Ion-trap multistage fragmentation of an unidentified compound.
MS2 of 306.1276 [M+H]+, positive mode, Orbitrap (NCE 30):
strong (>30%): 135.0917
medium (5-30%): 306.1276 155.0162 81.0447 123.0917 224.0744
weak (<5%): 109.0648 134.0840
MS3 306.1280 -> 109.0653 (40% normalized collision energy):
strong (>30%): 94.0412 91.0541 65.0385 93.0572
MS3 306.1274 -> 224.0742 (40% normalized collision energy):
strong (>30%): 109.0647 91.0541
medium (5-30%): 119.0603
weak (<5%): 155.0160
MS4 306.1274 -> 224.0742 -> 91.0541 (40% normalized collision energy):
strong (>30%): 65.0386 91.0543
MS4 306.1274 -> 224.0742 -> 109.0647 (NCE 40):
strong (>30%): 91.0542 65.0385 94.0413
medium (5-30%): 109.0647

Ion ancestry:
C15H20N3O2S+ -(C4H6N2)-> C11H14NO2S+ -(C4H7NO2S)-> C7H7+
- Deduce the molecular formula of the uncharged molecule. C15H19N3O2S
- SMILES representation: Cc1cccc(S(=O)(=O)N2CCCCC2c2ccn[nH]2)c1
